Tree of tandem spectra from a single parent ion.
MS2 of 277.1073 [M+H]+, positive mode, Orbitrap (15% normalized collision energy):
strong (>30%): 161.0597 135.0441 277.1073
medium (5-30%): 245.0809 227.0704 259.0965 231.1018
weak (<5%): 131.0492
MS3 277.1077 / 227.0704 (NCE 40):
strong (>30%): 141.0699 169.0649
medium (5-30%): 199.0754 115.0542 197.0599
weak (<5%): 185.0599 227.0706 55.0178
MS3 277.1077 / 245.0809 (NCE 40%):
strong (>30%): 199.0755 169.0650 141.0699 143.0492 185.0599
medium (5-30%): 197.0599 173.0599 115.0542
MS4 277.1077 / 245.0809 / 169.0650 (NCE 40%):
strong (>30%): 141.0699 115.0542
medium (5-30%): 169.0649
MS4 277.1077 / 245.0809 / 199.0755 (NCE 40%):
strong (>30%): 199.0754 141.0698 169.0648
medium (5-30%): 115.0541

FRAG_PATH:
C15H17O5+, minus CH6O2 gives C14H11O3+
C15H17O5+, minus CH4O gives C14H13O4+, minus C2H4O3 gives C12H9O+
C15H17O5+, minus CH4O gives C14H13O4+, minus CH2O2 gives C13H11O2+
- What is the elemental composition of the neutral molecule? C15H16O5
- So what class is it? Kavalactones
- Origin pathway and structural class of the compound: Shikimates and Phenylpropanoids; Styrylpyrones; Kavalactones and derivatives
- What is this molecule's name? Dihydromethysticin
- Which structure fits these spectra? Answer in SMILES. c12ccc(CCC3CC(OC)=CC(=O)O3)cc1OCO2
